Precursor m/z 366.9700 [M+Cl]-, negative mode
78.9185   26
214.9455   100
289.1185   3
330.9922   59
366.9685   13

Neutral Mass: 332.0008
Formula: C11H13BrN2O5
Fragments: 330.9922 C11H12BrN2O5-, 214.9455 C6H4BrN2O2-, 78.9185 Br-
Class: Pyrimidine nucleosides / Pyrimidine 2-deoxyribonucleosides
Groups: alcohol, pyrimidine
Name: Brivudine
Smiles: O=c1[nH]c(=O)n(C2CC(O)C(CO)O2)cc1C=CBr
Instrument: Orbitrap ID-X
Collision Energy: NCE 15
